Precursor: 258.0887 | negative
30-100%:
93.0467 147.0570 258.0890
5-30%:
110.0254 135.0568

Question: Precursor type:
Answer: [M-H]-
Question: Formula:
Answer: C13H13N3O3
Question: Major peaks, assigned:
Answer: 147.0570 C8H7N2O-; 110.0254 C5H4NO2-; 93.0467 C5H5N2-
Question: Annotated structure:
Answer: O=C(CCNC(=O)c1ccoc1)Nc1cccnc1
Question: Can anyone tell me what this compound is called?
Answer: 3-[(furan-3-yl)formamido]-N-(pyridin-3-yl)propanamide
Question: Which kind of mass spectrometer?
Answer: Bruker timsTOF Pro 2
Question: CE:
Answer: 20 eV
Question: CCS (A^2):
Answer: 159.4
